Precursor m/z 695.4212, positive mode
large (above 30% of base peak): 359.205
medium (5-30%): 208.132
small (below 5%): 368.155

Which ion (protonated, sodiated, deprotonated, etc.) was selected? [2M+Na]+
Exact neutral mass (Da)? 336.2161
Identify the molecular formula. C17H28N4O3
Rings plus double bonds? 6
Does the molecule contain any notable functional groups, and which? urea, pyrazole
Enter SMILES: CC(Cn1cccn1)NC(=O)N(CC1CCCO1)CC1CCCO1
Instrument: Bruker timsTOF Pro 2
Which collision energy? stepped 20/40/60 eV
Collision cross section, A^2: 260.6
